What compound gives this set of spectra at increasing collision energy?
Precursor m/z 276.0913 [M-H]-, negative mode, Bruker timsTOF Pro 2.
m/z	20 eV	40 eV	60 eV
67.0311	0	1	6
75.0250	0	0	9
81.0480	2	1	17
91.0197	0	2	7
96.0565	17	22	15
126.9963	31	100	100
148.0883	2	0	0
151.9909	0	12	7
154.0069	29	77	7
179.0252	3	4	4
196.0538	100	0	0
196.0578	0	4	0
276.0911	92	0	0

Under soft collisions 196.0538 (C10H11ClNO-) leads; under hard collisions 126.9963 (C6H4ClO-) leads.
- What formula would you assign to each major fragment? 196.0538 C10H11ClNO-, 154.0069 C7H5ClNO-, 151.9909 C7H3ClNO-, 126.9963 C6H4ClO-, 96.0565 C4H6N3-
- Formula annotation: C14H16ClN3O
- Structure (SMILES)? Clc1cccc2c1OCCCC2NCc1ncc[nH]1
- What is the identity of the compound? 9-chloro-N-[(1H-imidazol-2-yl)methyl]-2,3,4,5-tetrahydro-1-benzoxepin-5-amine
